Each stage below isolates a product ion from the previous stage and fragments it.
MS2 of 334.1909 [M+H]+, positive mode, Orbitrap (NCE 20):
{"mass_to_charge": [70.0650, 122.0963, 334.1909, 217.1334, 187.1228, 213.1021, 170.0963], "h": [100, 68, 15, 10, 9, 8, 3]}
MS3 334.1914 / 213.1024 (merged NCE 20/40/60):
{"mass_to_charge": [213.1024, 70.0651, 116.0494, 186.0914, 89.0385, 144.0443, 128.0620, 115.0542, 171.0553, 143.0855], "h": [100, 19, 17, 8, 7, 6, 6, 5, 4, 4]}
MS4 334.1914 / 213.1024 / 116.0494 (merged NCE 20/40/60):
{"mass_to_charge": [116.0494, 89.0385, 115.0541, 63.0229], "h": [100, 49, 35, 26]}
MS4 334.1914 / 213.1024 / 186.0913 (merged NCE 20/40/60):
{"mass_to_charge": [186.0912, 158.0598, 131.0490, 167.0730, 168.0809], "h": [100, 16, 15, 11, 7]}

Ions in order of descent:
C21H24N3O+, minus C8H11N gives C13H13N2O+, minus C5H7NO gives C8H6N+
C21H24N3O+, minus C8H11N gives C13H13N2O+, minus CHN gives C12H12NO+
{"formula": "C21H23N3O", "smiles": "CCc1ccc(NC(=O)N2CCCC2C(C#N)c2ccccc2)cc1"}
